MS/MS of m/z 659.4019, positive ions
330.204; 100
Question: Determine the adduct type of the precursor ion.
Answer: [2M+H]+
Question: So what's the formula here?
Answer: C16H23N7O
Question: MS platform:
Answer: Bruker timsTOF Pro 2
Question: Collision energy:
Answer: 20 eV
Question: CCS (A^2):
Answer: 241.1
